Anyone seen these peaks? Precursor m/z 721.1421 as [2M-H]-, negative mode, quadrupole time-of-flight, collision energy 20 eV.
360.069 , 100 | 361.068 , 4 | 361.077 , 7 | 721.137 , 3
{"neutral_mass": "361.0751", "formula": "C15H20ClNO5S"}
